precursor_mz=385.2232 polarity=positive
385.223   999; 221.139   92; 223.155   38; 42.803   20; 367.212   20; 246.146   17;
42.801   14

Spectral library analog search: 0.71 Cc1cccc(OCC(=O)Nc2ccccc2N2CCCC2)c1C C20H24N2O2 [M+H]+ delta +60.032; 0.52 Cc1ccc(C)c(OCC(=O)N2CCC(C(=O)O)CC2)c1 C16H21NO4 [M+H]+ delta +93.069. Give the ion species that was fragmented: [M+H]+. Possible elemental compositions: C21H28N4O3 (-0.6 ppm), C15H29N8O2P (+2.1 ppm), C16H28F4N4O2 (+2.8 ppm), C16H31F3N4OS (-3.0 ppm), C19H33N2O4P (-4.9 ppm); 28 CHNOPSFCl formulas within 5 ppm. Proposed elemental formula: C21H28N4O3. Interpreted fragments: 223.155 C11H19N4O+; 221.139 C11H17N4O+. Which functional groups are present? amide, benzene ring, piperidine. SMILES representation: CCc1ccc(OCC(=O)Nc2cnn(CC)c(=O)c2N2CCCCC2)cc1. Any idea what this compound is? N-[1-ETHYL-6-OXO-5-(PIPERIDIN-1-YL)-1,6-DIHYDROPYRIDAZIN-4-YL]-2-(4-ETHYLPHENOXY)ACETAMIDE. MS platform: Orbitrap ID-X. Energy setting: 20% (normalized).
